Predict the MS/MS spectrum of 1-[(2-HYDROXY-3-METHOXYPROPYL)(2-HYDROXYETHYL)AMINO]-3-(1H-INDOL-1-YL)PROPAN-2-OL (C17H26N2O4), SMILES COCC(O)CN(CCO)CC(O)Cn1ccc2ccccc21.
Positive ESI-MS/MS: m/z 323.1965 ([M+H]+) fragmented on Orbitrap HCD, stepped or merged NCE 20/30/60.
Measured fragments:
Mz 44.0493 Int 30 / Mz 45.0333 Int 34 / Mz 88.0752 Int 279 / Mz 117.0568 Int 59 / Mz 129.0694 Int 35 / Mz 130.0646 Int 641 / Mz 132.0803 Int 999 / Mz 144.0803 Int 100 / Mz 156.0801 Int 88 / Mz 162.1120 Int 89 / Mz 176.1066 Int 50 / Mz 323.1964 Int 659
